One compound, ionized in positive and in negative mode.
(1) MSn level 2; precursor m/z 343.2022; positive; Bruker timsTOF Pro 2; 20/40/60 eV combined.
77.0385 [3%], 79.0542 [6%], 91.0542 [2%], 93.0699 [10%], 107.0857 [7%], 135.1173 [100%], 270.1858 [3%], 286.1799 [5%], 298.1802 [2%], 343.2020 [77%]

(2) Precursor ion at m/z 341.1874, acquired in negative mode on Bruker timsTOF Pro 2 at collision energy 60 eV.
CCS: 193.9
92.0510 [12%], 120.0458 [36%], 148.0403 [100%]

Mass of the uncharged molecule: 342.1949 from 343.2022 as [M+H]+; 342.1947 from 341.1874 as [M-H]-.
FORMULA: C20H26N2O3
FRAGMENTS: from the [M-H]- precursor, 148.0403 C8H6NO2-, 120.0458 C7H6NO-, 92.0510 C6H6N-
SMILES: Cc1cc(OCC(N)=O)ccc1NC(=O)C12CC3CC(CC(C3)C1)C2
